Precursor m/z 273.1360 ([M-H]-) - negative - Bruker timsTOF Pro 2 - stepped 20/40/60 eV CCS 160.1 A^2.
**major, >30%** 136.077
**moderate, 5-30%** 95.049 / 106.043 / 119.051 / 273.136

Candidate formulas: C14H18N4O2 (+1.1 ppm), C12H23N2O3P (-4.9 ppm), C9H18F4N4O (+5.8 ppm); 12 CHNOPSFCl formulas within 10 ppm. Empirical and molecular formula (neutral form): C14H18N4O2. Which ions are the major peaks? 136.077 C8H10NO-, 119.051 C8H7O-, 95.049 C6H7O-. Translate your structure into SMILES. Cc1cc(NC(=O)NCCc2ccc(O)cc2)nn1C.
